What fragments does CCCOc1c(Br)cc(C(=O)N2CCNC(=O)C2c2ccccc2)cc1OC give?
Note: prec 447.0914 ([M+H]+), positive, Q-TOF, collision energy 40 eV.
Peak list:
200.955; 3 (C7H6BrO2+)
228.950; 100 (C8H6BrO3+)
270.997; 9 (C11H12BrO3+)
271.992; 73 (C10H11BrNO3+)
314.039; 23 (C13H17BrNO3+)
Ion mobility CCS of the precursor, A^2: 199.3
